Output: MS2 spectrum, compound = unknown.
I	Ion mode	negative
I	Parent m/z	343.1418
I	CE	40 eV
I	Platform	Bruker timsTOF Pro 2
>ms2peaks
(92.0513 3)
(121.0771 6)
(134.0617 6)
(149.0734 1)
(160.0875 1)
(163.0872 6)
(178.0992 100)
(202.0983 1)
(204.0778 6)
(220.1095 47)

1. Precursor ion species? [M-H]-
2. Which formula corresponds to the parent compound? C17H20N4O4
3. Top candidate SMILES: CC(=O)Nc1cccc(CNC(=O)CNC(=O)NCc2ccco2)c1
